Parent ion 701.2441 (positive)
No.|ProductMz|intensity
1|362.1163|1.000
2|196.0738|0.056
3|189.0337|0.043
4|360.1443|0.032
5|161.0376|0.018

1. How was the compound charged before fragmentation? [2M+Na]+
2. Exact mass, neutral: 339.1271
3. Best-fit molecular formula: C20H18FNO3
4. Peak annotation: 362.1163 C20H18FNNaO3+; 196.0738 C11H11NNaO+
5. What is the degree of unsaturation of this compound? 12
6. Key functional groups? carboxylic acid; amide; benzene ring; aryl fluoride
7. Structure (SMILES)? Cc1cc(C(NC(=O)C2C3Cc4ccccc4C32)C(=O)O)ccc1F
8. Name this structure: 2-({1H,1aH,6H,6aH-cyclopropa[a]inden-1-yl}formamido)-2-(4-fluoro-3-methylphenyl)acetic acid
9. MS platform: Bruker timsTOF Pro 2
10. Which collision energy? 20/40/60 eV combined
11. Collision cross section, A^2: 274.4
